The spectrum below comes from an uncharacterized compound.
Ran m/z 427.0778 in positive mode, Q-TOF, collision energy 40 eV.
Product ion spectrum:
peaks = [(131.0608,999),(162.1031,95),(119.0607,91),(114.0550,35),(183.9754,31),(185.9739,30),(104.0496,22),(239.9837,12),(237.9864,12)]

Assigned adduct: [M+H]+. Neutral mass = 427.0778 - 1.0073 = 426.0705 Da.
Allowing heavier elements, C20H19BrN4O2 fits at +3.3 ppm (RDBE 13).
Annotated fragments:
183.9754 C7H7BrN+, loss of C13H13N3O2
162.1031 C9H12N3+, loss of C11H8BrNO2
131.0608 C8H7N2+, loss of C12H13BrN2O2
119.0607 C7H7N2+, loss of C13H13BrN2O2
114.0550 C5H8NO2+, loss of C15H12BrN3
Thus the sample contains N-[(1H-1,3-benzodiazol-2-yl)methyl]-1-(3-bromophenyl)-N-methyl-5-oxopyrrolidine-3-carboxamide (C20H19BrN4O2), drawn as CN(Cc1nc2ccccc2[nH]1)C(=O)C1CC(=O)N(c2cccc(Br)c2)C1.
